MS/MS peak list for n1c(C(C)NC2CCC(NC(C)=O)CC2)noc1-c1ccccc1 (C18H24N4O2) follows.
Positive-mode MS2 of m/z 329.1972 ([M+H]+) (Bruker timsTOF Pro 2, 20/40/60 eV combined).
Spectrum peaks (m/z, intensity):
79.055 4 C6H7+
81.071 18 C6H9+
98.097 12 C6H12N+
105.034 2 C7H5O+
124.113 8 C8H14N+
140.108 37 C8H14NO+
183.151 100 C10H19N2O+
329.198 40 C18H25N4O2+
CCS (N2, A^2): 183.2
